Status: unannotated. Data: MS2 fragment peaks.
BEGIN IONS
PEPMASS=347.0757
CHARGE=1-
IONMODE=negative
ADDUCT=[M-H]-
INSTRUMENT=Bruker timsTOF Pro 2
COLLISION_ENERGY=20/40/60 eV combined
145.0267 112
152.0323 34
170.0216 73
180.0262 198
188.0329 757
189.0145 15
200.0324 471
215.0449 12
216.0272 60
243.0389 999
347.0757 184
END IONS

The [M-H]- assignment implies a neutral mass of 347.0757 + 1.0073 = 348.0830 Da.
Accurate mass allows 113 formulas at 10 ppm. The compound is C16H11F3N4O2 (-1.2 ppm, 12 rings plus double bonds).
The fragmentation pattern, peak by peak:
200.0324 C9H5F3NO-, loss of C7H5N3O
188.0329 C8H5F3NO-, loss of C8H5N3O
180.0262 C9H4F2NO-, loss of C7H6FN3O
170.0216 C8H3F3N-, loss of C8H7N3O2
145.0267 C7H4F3-, loss of C9H6N4O2
Observed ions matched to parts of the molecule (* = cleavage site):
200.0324 *CNC(=O)c1cccc(C(F)(F)F)c1
188.0329 *NC(=O)c1cccc(C(F)(F)F)c1
145.0267 *c1cccc(C(F)(F)F)c1
The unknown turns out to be N-{[3-(pyridin-2-yl)-1,2,4-oxadiazol-5-yl]methyl}-3-(trifluoromethyl)benzamide; its formula is C16H11F3N4O2 and its SMILES is O=C(NCc1nc(-c2ccccn2)no1)c1cccc(C(F)(F)F)c1.
